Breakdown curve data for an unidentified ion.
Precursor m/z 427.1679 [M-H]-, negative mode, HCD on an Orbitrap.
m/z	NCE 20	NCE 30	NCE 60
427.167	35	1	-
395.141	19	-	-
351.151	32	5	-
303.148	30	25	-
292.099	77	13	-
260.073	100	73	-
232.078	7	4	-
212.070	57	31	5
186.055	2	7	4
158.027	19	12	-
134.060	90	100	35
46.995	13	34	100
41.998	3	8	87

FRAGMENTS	395.141 C22H23N2O3S-, 351.151 C21H23N2OS-, 303.148 C20H19N2O-, 212.070 C13H10NO2-, 158.027 C6H8NO2S-, 134.060 C8H8NO-, 46.995 CH3S-, 41.998 CNO-
FORMULA	C23H28N2O4S
SMILES	N(C(=O)c1ccc(C)cc1)C(Cc1ccccc1)C(=O)NC(CCSC)C(=O)OC
